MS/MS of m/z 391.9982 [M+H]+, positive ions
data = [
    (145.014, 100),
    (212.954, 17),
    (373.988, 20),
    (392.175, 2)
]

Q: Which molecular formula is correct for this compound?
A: C14H18BrNO3S2
Q: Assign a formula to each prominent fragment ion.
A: 373.988 C14H17BrNO2S2+, 212.954 C8H6BrO2+, 145.014 C6H9S2+
Q: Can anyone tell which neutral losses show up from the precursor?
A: H2O (water) to 373.988
Q: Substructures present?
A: amide; alcohol; methoxy; thioether; benzene ring; aryl bromide
Q: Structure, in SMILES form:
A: COc1ccc(Br)c(C(=O)NCC2(O)CSCCSC2)c1
Q: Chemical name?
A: 2-Bromo-N-[(6-hydroxy-1,4-dithiepan-6-yl)methyl]-5-methoxybenzamide
Q: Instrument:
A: Orbitrap ID-X
Q: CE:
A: NCE 20%
